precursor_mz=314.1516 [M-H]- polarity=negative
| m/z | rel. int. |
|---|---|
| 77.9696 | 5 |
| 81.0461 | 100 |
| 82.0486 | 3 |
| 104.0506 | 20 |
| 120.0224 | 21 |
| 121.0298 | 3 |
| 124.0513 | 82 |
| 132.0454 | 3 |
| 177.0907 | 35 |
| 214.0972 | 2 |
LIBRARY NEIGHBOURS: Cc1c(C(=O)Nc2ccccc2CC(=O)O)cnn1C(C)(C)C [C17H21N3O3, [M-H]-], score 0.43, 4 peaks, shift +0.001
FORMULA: C17H21N3O3
SMILES: Cn1nccc1C(=O)NCc1cccc(C(=O)OC(C)(C)C)c1
INSTRUMENT: Bruker timsTOF Pro 2
COLLISION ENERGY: 40 eV
CCS: 184.9
